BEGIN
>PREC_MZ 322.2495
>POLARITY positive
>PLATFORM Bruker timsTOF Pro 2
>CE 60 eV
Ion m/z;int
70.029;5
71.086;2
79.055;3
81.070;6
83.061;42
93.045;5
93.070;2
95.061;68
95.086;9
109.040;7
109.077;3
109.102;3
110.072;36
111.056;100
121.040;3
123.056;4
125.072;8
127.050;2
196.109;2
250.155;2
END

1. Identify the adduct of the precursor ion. [M+H]+
2. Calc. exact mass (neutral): 321.2416
3. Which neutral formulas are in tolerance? C11H31N9S (-0.3 ppm), C15H32FN3O3 (-1.7 ppm), C18H31N3O2 (+1.9 ppm), C15H35N3O2S (-8.6 ppm), C16H30F3N3 (+9.5 ppm); 10 CHNOPSFCl formulas within 10 ppm
4. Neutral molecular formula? C18H31N3O2
5. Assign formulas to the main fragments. 111.056 C5H7N2O+; 95.061 C5H7N2+; 83.061 C4H7N2+
6. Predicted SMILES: CCC(C)(C)C1CCC(NC(=O)C(OC)c2cnn(C)c2)CC1
